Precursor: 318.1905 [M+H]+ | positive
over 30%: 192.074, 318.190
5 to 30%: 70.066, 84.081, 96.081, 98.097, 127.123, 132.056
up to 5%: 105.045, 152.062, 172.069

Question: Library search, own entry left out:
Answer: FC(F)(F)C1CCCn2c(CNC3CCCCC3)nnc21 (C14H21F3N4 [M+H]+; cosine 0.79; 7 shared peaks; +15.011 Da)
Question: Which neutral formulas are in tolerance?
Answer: C14H22F3N5 (+1.6 ppm), C13H26F3NO4 (+5.8 ppm), C16H23N5O2 (-6.2 ppm), C11H26F3N5S (-9.1 ppm), C16H25F2NO3 (+9.4 ppm); 16 CHNOPSFCl formulas within 10 ppm
Question: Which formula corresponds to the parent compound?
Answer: C14H22F3N5
Question: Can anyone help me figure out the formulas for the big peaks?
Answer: 192.074 C7H9F3N3+; 127.123 C7H15N2+; 98.097 C6H12N+; 96.081 C6H10N+; 70.066 C4H8N+
Question: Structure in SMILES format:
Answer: CN1CCC(NCc2nnc3n2CCCC3C(F)(F)F)CC1
Question: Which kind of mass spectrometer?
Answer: Bruker timsTOF Pro 2
Question: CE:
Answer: 20/40/60 eV combined
Question: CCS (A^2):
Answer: 168.3
